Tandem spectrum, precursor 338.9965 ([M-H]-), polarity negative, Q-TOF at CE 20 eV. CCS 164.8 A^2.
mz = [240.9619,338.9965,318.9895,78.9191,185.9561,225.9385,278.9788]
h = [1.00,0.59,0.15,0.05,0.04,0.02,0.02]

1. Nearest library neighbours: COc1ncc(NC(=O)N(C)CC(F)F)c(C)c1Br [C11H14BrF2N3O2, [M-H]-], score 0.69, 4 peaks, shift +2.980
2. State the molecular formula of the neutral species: C11H12BrF3N2O2
3. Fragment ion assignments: 318.9895 C11H10BrF2N2O2-, 240.9619 C8H6BrN2O2-, 78.9191 Br-
4. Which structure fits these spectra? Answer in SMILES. COc1ncc(Br)cc1CNC(=O)C(C)C(F)(F)F
